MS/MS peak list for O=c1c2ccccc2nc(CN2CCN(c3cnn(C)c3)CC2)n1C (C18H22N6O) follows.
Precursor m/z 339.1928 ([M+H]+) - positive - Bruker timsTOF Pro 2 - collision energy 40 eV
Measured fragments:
179.1299|100 <C9H15N4+>
136.0875|42 <C7H10N3+>
164.1062|24
108.0563|22 <C5H6N3+>
70.0662|21 <C4H8N+>
97.0769|13 <C5H9N2+>
Collision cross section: 187.2
